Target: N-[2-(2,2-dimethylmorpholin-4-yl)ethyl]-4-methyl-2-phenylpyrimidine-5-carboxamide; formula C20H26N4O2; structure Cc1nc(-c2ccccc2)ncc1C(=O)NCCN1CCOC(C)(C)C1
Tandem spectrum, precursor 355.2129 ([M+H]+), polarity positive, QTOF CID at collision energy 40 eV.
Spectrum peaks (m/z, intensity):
	116.107 4 = C6H14NO+
	169.076 6 = C11H9N2+
	197.071 57 = C12H9N2O+
	240.114 100 = C14H14N3O+
CCS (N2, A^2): 194.9
